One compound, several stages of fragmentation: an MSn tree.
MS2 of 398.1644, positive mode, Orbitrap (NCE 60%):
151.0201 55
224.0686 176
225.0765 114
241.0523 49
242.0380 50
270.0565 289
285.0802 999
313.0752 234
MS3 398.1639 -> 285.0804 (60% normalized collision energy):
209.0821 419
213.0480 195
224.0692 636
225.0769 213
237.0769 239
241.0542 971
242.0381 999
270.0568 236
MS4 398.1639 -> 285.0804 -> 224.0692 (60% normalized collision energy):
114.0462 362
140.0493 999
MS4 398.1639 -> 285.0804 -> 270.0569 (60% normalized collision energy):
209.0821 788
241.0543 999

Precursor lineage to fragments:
C20H24N5O2S+ -(C6H11NO)-> C14H13N4OS+ -(C2H5S)-> C12H8N4O+
C20H24N5O2S+ -(C6H11NO)-> C14H13N4OS+ -(CH3)-> C13H10N4OS+
Q: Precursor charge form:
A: [M+H]+
Q: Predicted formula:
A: C20H23N5O2S
Q: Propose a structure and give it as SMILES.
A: COc1ccccc1-n1ncc2c(C)nnc(SCC(=O)N3CCCCC3)c21
